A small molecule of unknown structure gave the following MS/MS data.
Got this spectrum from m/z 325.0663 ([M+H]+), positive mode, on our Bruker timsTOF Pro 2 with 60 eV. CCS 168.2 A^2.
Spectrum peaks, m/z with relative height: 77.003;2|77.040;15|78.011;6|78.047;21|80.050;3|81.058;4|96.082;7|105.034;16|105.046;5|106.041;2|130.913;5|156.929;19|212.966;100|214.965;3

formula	C13H17BrN4O
smiles	NC1CC12CC(NC(=O)c1nn3c(c1Br)CCC3)C2
